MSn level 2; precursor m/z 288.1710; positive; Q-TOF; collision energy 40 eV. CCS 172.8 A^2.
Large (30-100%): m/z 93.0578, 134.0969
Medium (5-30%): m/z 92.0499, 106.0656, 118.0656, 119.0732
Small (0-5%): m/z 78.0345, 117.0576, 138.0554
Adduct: [M+H]+
Candidate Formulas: C8H23ClFN7O (+0.2 ppm), C16H21N3O2 (+1.2 ppm), C11H22ClN7 (+4.2 ppm), C14H20F3N3 (+9.7 ppm); 14 CHNOPSFCl formulas within 10 ppm
Formula: C16H21N3O2
Fragments: 134.0969 C9H12N+, 118.0656 C8H8N+, 93.0578 C6H7N+
Groups: amide, pyridine
Smiles: CC(C)c1cc(C(=O)NC(c2ccccn2)C(C)C)no1
